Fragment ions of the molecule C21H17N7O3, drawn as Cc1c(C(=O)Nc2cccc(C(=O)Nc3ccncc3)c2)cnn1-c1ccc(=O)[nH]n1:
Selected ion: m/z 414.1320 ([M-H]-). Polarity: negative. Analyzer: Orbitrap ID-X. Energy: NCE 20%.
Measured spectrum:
173.0350 (50), 175.0621 (999, C8H7N4O-), 201.0413 (626, C9H5N4O2-), 212.0824 (151, C12H10N3O-), 238.0618 (170, C13H8N3O2-), 414.1321 (599, C21H16N7O3-)
